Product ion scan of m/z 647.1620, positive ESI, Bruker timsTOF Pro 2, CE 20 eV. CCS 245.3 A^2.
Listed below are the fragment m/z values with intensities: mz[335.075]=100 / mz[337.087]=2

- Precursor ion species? [2M+Na]+
- Neutral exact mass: 312.0859
- what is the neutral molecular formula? C15H12N4O4
